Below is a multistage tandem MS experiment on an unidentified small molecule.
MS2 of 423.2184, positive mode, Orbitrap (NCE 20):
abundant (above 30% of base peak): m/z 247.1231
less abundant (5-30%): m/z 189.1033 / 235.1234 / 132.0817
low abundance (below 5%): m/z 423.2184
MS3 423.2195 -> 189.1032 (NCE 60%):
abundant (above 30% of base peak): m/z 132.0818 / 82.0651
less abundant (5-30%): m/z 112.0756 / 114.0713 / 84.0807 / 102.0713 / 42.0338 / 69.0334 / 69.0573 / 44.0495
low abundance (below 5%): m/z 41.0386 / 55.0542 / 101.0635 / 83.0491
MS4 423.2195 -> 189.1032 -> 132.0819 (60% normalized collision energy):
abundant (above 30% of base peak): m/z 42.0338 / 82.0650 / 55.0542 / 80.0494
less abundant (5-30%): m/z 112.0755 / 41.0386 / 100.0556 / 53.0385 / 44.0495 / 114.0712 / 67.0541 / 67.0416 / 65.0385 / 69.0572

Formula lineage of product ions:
C24H28FN4O2+ -(C16H14N2)-> C8H14FN2O2+ -(C2H3NO)-> C6H11FNO+
Q: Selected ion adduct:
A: [M+H]+
Q: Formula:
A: C24H27FN4O2
Q: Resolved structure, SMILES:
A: O=C(CN1CCC(F)(CO)C1)NCc1cn(Cc2ccccc2)nc1-c1ccccc1
